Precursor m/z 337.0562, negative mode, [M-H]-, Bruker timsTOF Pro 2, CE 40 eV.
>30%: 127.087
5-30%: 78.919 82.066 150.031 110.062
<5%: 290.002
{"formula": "C15H19BrN2O2", "precursor_ion": "C15H18BrN2O2-", "groups": "amide; benzene ring; aryl bromide", "smiles": "NC(=O)C1(NC(=O)CCc2ccc(Br)cc2)CCCC1"}
